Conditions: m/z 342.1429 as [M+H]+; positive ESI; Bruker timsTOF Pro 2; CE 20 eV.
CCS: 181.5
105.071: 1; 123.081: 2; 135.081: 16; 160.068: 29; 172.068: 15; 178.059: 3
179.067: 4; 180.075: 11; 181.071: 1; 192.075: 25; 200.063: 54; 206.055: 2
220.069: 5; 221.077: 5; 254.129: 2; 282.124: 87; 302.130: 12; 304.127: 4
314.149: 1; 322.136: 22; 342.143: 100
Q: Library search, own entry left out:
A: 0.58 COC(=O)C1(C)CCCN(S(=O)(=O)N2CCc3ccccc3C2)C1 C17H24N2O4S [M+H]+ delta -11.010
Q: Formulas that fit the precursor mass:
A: C16H18F3N3O2 (+1.5 ppm), C13H19F4N3O3 (-1.8 ppm), C8H19F4N5O5 (+9.9 ppm); 57 CHNOPSFCl formulas within 10 ppm
Q: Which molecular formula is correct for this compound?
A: C16H18F3N3O2
Q: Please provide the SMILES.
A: Cc1cc(C)cc(OCC(=O)Nc2c(C(F)(F)F)c(C)nn2C)c1
